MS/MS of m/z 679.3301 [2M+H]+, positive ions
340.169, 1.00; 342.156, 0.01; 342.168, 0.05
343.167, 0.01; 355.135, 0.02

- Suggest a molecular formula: C16H25N3O3S
- Sum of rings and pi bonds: 6
- Instrument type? Bruker timsTOF Pro 2
- Collision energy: 20 eV
- Collision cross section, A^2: 253.0
